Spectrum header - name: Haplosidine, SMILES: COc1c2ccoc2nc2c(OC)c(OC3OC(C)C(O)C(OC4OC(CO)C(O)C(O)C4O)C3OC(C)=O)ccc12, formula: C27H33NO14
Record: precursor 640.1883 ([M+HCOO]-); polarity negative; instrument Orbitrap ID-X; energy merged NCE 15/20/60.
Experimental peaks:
- tall (>30%): 214.014, 244.060 [C13H10NO4-]
- medium (5-30%): 229.037, 307.102, 349.112
- short (<5%): 59.014 [C2H3O2-], 145.051 [C6H9O4-], 289.092 [C12H17O8-]
